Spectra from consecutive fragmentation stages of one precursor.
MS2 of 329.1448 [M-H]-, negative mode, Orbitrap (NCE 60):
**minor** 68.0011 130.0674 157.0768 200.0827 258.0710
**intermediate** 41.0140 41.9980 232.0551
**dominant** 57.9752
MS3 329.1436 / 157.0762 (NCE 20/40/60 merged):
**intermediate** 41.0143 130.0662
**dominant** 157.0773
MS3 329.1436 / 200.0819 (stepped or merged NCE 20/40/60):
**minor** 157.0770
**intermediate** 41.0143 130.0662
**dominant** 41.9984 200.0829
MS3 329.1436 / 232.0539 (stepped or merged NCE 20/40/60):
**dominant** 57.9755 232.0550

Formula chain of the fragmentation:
C17H21N4OS-, minus C6H11NS gives C11H10N3O-
C17H21N4OS-, minus C6H11N gives C11H10N3OS-
Formula	C17H22N4OS
Smiles	Cc1ccccc1Cc1n[nH]c(SCCN2CCCC2)nc1=O
